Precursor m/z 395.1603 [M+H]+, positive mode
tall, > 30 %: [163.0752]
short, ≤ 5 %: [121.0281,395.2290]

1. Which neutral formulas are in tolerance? C22H22N2O5 (+0.4 ppm), C23H18N6O (-3.0 ppm), C12H24Cl2N10O (+4.7 ppm); 68 CHNOPSFCl formulas within 5 ppm
2. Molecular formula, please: C22H22N2O5
3. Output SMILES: CCCOc1cccc(C(=O)Nc2cc(NC(=O)c3ccco3)ccc2OC)c1
4. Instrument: Orbitrap ID-X
5. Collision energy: 30% (normalized)
